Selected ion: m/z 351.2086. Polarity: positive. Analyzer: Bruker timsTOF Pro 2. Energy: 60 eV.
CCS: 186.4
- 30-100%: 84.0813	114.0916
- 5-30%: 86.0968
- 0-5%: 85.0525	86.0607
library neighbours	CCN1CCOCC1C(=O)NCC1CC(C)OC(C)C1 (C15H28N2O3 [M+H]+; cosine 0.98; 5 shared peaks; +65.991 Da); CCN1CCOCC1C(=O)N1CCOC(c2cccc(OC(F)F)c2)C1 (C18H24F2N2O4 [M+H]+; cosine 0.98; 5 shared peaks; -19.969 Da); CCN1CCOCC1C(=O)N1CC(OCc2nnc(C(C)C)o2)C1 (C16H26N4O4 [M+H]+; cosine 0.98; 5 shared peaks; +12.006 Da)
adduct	[M+H]+
formula	C19H27FN2O3
diagnostic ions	84.0813 = tetrahydropyridinium (piperidine type)
smiles	C1CN(C(=O)C2COCCN2CC)CCC1(O)Cc1cccc(F)c1
